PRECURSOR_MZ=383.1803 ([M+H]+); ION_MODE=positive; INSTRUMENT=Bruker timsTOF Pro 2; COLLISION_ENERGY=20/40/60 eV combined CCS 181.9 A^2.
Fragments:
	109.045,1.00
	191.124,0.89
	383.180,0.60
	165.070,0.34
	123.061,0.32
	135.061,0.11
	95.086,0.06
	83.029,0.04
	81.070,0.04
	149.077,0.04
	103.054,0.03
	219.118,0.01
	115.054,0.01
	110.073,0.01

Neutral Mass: 382.1726
Fragments: 191.124 C13H16F+; 149.077 C10H10F+; 135.061 C9H8F+; 123.061 C8H8F+; 109.045 C7H6F+; 103.054 C8H7+; 95.086 C7H11+; 81.070 C6H9+
Formula: C19H27FN2O3S
Smiles: CS(=O)(=O)NC1CCN(C(=O)C2(Cc3cccc(F)c3)CCCCC2)C1
